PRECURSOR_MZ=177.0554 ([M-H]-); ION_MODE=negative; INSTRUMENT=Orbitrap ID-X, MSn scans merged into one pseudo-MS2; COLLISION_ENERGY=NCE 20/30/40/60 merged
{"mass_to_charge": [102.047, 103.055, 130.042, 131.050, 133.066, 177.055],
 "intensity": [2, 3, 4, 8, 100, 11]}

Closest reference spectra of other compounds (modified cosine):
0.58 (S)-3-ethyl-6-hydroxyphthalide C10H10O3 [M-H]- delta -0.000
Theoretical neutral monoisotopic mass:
178.0630
Determine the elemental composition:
C10H10O3
Elucidated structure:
c12cccc(O)c1C(C(=O)O)CC2
